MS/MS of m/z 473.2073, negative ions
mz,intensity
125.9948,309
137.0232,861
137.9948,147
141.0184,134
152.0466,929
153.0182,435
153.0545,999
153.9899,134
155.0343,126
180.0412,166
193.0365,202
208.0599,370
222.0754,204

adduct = [M-H]-
formula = C28H30N2O5
fragments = 222.0754 C11H12NO4-, 208.0599 C10H10NO4-, 180.0412 C9H8O4-, 153.0545 C8H9O3-, 152.0466 C8H8O3-
smiles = CCN(C(=O)c1cc(OC)c(OC)c(OC)c1)C(c1ccc(OC)cc1)c1c[nH]c2ccccc12
instrument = Orbitrap ID-X
collision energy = NCE 60
